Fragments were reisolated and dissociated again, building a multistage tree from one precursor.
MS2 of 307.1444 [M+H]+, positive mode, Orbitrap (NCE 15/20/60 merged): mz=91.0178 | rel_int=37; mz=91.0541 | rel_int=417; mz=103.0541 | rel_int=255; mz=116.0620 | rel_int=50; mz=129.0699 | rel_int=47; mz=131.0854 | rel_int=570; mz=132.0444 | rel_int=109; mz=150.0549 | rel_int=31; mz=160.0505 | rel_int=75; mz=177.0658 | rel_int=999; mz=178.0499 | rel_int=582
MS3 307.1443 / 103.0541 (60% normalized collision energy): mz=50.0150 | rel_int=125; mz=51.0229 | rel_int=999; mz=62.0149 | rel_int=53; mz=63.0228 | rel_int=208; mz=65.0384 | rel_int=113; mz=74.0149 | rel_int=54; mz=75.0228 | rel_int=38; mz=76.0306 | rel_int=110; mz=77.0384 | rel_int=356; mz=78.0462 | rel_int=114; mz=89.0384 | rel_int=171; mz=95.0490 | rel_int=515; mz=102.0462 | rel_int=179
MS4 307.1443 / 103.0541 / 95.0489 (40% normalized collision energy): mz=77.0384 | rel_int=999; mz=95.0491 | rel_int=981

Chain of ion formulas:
C19H19N2O2+, minus C11H12N2O2 gives C8H7+
What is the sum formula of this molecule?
C19H18N2O2
Structure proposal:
Cc1nc2c(C(=O)NC3(c4ccccc4)CCC3)cccc2o1
